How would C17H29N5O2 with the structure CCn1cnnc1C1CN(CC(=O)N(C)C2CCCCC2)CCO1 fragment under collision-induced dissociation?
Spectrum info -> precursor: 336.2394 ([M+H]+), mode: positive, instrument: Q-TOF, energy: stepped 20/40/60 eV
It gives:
-----
96.0564 10 (C4H6N3+);
98.0609 20 (C5H8NO+);
124.0877 53 (C6H10N3+);
195.1250 50 (C9H15N4O+);
254.1623 2 (C11H20N5O2+);
336.2415 100 (C17H30N5O2+)
-----
